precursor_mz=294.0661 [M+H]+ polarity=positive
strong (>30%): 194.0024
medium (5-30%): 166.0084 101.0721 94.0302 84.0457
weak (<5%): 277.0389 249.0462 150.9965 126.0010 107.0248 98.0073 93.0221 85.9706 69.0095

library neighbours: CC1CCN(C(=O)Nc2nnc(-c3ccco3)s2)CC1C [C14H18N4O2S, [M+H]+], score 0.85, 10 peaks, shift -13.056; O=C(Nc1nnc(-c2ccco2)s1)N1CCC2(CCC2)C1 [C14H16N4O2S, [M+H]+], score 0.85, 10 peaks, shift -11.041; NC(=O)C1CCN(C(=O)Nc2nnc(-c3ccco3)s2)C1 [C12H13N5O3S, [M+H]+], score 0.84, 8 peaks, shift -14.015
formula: C11H11N5O3S
fragments: 194.0024 C7H4N3O2S+; 166.0084 C6H4N3OS+; 101.0721 C4H9N2O+
smiles: NC(=O)C1(NC(=O)Nc2nnc(-c3ccco3)s2)CC1
instrument: Bruker timsTOF Pro 2
collision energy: 20/40/60 eV combined
